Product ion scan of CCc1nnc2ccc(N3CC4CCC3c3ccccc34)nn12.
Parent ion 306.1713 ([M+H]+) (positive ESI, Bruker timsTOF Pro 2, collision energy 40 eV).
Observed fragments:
+++ [30-100%]: m/z 306.172 [C18H20N5+]	176.094 [C8H10N5+]	149.083 [C7H9N4+]
++ [5-30%]: m/z 177.101 [C8H11N5+]	164.094 [C7H10N5+]	148.077 [C7H8N4+]	143.087 [C11H11+]	128.063 [C10H8+]
+ [0-5%]: m/z 147.067 [C7H7N4+]	141.071 [C11H9+]	130.066 [C9H8N+]	115.055 [C9H7+]	95.049
